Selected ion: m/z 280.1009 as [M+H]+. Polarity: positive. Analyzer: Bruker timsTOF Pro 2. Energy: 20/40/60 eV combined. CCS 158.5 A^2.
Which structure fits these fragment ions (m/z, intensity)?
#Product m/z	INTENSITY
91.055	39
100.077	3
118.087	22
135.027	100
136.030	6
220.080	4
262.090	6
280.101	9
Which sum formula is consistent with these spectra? C14H17NO3S. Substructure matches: carboxylic acid; amide; thioether; benzene ring. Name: 3-[1-(2,3-dihydro-1-benzothiophen-3-yl)-N-ethylformamido]propanoic acid. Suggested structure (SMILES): c12ccccc1SCC2C(=O)N(CC)CCC(=O)O.
